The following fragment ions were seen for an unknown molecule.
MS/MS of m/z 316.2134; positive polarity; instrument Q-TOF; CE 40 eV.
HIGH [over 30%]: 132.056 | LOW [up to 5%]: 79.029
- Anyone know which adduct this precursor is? [M+H]+
- State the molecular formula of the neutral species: C17H25N5O
- Canonical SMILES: CN(CC1CC1)CC1CN(Cc2cnc3cnccn23)CCO1
